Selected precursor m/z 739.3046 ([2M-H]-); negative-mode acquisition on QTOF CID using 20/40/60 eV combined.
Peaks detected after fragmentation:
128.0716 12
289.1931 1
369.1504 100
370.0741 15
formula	C17H26N2O5S
fragments	128.0716 C6H10NO2-
smiles	S(=O)(=O)(NCCc1ccc(OC(C)C)cc1)N1CCC(C(=O)O)CC1
